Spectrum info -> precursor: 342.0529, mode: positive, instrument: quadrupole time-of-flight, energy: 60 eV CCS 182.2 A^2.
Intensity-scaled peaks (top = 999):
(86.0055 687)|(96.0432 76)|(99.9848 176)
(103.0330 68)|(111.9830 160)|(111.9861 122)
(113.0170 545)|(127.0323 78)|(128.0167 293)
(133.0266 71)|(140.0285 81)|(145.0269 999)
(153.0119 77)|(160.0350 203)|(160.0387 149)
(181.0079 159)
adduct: [M+H]+
formula: C14H10F3N3O2S
smiles: O=C(Nc1cccc(C(F)(F)F)c1)c1cnc2n(c1=O)CCS2
